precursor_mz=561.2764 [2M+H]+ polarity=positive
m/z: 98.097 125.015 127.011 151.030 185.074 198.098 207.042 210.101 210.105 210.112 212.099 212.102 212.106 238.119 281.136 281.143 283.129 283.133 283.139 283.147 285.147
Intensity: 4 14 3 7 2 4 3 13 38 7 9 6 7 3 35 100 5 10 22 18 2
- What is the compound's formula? C15H21ClN2O
- Hydrogen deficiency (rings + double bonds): 6
- Putative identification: (2R)-2-amino-1-[2-(4-chlorophenyl)azepan-1-yl]propan-1-one
- Elucidated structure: N1(C(=O)C(C)N)CCCCCC1c1ccc(Cl)cc1
- Instrument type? Bruker timsTOF Pro 2
- CE: stepped 20/40/60 eV
- CCS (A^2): 224.9
